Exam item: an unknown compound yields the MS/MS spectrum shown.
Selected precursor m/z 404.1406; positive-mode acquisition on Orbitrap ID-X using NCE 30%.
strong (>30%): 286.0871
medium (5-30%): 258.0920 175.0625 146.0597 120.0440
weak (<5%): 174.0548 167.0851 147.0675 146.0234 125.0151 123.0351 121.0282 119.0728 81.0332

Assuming [M+H]+, what neutral mass results? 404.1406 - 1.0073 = 403.1333 Da.
Against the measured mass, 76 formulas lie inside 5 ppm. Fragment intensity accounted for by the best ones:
C23H18FN3O3 +0.3 ppm, 100%
C24H22NO3P -1.0 ppm, 100%
C13H16F3N9O3 +1.2 ppm, 100%
C20H19F2N3O4 -2.6 ppm, 100%
Candidates C23H18FN3O3 and C24H22NO3P share identical fragment coverage; final call C23H18FN3O3 (+0.3 ppm, RDBE 16).
The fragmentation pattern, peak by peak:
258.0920 C15H13FNO2+, loss of C8H6N2O
146.0597 C9H8NO+, loss of C14H11FN2O2
120.0440 C7H6NO+, loss of C16H13FN2O2
Fragment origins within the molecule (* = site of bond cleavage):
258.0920 *c1ccc(NC(=O)C(C)Oc2ccccc2F)cc1
146.0597 *c1ccc(NC(=O)C(*)C)cc1
120.0440 *C(=O)Nc1ccc(*)cc1
Pretty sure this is CC(Oc1ccccc1F)C(=O)Nc1ccc(-c2nc(-c3ccccc3)no2)cc1 - formula checks out as C23H18FN3O3.
